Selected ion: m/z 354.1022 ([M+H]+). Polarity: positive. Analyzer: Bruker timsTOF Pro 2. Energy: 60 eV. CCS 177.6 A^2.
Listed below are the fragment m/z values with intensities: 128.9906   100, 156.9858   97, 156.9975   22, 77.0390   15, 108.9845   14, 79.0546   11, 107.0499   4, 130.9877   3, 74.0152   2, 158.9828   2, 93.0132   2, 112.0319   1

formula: C16H17ClFN3O3
smiles: Cc1noc(C2CC(O)C(CNC(=O)c3cc(F)ccc3Cl)C2)n1
